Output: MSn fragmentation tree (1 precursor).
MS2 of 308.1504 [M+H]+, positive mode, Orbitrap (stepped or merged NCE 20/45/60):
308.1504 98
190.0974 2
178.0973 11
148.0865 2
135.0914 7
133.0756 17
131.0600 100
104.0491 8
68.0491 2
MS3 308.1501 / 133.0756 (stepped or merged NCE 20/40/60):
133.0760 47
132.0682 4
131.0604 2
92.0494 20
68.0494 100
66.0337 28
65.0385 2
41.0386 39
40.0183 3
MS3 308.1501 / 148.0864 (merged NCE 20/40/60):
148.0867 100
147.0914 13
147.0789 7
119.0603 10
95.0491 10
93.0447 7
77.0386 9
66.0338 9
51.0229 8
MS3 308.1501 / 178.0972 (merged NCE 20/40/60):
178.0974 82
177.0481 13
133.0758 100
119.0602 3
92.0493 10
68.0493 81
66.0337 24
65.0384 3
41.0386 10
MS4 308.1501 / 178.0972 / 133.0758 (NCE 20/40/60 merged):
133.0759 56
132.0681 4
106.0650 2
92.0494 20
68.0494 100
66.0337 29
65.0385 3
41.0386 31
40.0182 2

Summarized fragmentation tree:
C17H18N5O+, minus C9H9N3O gives C8H9N2+
C17H18N5O+, minus C9H8N2O gives C8H10N3+
C17H18N5O+, minus C8H6N2 gives C9H12N3O+, minus CH3NO gives C8H9N2+
{"formula": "C17H17N5O", "smiles": "C(NC(=O)c1cc(C)nc(C2CC2)n1)c1nc2ccccc2[nH]1"}
